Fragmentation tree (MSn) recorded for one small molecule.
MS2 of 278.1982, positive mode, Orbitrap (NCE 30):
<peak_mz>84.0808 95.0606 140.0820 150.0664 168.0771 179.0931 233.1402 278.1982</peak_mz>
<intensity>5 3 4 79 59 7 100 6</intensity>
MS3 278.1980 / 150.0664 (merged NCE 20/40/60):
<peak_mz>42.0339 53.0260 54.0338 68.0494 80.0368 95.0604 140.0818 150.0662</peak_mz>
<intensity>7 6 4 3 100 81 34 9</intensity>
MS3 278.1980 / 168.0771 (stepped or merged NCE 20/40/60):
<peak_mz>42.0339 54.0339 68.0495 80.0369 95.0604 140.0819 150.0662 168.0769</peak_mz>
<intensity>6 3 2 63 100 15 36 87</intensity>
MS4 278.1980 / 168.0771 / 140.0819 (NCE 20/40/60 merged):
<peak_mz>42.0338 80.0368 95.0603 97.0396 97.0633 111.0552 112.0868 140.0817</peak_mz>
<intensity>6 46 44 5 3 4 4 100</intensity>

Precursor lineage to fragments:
C14H24N5O+, minus C7H16N2 gives C7H8N3O+
In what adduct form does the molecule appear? [M+H]+. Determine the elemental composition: C14H23N5O. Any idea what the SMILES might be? CN(C)C1CCCN(C(=O)c2cnc(N(C)C)cn2)C1.
